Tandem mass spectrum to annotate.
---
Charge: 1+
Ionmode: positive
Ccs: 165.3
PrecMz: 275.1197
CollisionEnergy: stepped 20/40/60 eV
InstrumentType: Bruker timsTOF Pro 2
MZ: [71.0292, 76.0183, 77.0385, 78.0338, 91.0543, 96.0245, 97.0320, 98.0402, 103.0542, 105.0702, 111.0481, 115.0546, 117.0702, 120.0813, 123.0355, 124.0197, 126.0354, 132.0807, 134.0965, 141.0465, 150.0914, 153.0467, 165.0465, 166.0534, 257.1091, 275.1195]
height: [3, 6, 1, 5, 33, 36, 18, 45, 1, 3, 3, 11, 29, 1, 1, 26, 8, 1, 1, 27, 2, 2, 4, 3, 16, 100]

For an [M+H]+ ion, the uncharged species has mass 275.1197 - 1.0073 = 274.1124 Da.
Mass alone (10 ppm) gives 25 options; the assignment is C15H15FN2O2, error +2.4 ppm, RDBE 9.
Peak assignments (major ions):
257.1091 C15H14FN2O+, loss of water (H2O)
141.0465 C6H6FN2O+, loss of C9H10O
124.0197 C6H3FNO+, loss of C9H13NO
117.0702 C9H9+, loss of C6H7FN2O2
115.0546 C9H7+, loss of C6H9FN2O2
98.0402 C5H5FN+, loss of C10H11NO2
97.0320 C5H4FN+, loss of C10H12NO2
96.0245 C5H3FN+, loss of C10H13NO2
91.0543 C7H7+, loss of C8H9FN2O2; benzyl/tropylium
Result: 5-fluoro-N-(1-hydroxy-3-phenylpropan-2-yl)pyridine-3-carboxamide | C15H15FN2O2 | C(CO)(Cc1ccccc1)NC(=O)c1cncc(F)c1
